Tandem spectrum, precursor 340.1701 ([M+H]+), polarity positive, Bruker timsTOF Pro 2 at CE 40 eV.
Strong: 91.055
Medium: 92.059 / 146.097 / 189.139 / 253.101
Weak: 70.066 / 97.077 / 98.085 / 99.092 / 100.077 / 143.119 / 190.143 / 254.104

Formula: C16H25N3O3S
Smiles: CN(C)C(=O)CCN1CCN(S(=O)(=O)Cc2ccccc2)CC1
